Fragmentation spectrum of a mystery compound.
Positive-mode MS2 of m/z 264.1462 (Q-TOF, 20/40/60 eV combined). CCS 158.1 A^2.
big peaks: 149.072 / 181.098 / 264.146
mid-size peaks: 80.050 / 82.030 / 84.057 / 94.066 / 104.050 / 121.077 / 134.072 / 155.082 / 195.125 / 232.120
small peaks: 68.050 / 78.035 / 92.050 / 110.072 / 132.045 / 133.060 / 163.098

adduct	[M+H]+
neutral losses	CH4O (methanol) to 232.120
formula	C12H17N5O2
groups	methoxy, tertiary amine, pyrrolidine
smiles	n1[nH]c(C2CC(OC)CN2Cc2ccno2)nc1C
name	5-[(2S,4R)-4-methoxy-1-[(1,2-oxazol-5-yl)methyl]pyrrolidin-2-yl]-3-methyl-1H-1,2,4-triazole
